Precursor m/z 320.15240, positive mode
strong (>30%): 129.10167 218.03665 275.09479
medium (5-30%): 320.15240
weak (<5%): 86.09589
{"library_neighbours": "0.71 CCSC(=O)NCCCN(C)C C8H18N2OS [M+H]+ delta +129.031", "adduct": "[M+H]+", "candidate_formulas": "C17H22ClN3O (-0.1 ppm), C7H20ClF2N9O (+1.2 ppm), C15H26FNOS2 (+3.6 ppm), C14H23ClFN3O2 (-3.6 ppm); 15 CHNOPSFCl formulas within 5 ppm", "formula": "C17H22ClN3O", "fragments": "275.09479 C15H16ClN2O+; 218.03665 C12H9ClNO+; 129.10167 C6H13N2O+", "smiles": "CN(C)CCCNC(=O)c1cc(-c2ccc(Cl)cc2)cn1C", "instrument": "Orbitrap ID-X", "collision_energy": "30% (normalized)"}
